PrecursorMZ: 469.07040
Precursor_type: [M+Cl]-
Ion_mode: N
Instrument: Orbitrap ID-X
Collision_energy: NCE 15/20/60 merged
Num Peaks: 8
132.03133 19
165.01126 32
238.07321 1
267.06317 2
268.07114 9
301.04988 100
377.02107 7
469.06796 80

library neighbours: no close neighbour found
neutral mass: 434.1009
formula: C17H18N6O6S
rdbe: 12
groups: alcohol; nitro; thioether; benzene ring; imidazole; pyrimidine
name: NBTGR
smiles: Nc1nc(SCc2ccc([N+](=O)[O-])cc2)c2ncn(C3OC(CO)C(O)C3O)c2n1
